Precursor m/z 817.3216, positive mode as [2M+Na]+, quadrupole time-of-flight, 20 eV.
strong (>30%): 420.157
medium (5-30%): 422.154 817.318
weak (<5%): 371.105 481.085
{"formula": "C21H24ClN5O"}
